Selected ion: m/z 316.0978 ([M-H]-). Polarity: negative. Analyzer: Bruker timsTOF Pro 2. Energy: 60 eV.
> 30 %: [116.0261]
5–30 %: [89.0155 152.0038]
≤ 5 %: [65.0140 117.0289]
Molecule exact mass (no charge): 317.1043
Molecular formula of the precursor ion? C15H15ClN5O-
Which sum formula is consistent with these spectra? C15H16ClN5O
Number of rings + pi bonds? 10
What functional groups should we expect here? aniline nitrogen, nitrile, pyridine, pyrazole, aryl chloride
In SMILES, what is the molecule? Cn1cc(C2OCCC2CNc2ncc(C#N)cc2Cl)cn1
